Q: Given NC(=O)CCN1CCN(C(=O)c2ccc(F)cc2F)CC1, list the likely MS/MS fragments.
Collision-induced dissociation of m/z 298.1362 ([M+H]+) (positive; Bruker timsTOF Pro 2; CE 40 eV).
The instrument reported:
mass 98.085 y 4
mass 113.021 y 2
mass 141.015 y 100
mass 184.058 y 15
mass 210.073 y 11
mass 239.099 y 16
CCS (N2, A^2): 168.9
